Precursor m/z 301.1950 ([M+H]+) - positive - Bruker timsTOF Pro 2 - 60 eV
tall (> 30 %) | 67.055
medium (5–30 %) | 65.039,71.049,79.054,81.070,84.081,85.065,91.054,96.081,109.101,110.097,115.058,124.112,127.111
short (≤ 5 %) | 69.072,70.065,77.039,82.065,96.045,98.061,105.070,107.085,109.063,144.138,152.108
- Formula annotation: C15H28N2O2S
- Structure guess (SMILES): CSC1CCC(NC(=O)NCCCC2CCCCO2)C1
- Which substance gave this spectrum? 3-[3-(methylsulfanyl)cyclopentyl]-1-[3-(oxan-2-yl)propyl]urea
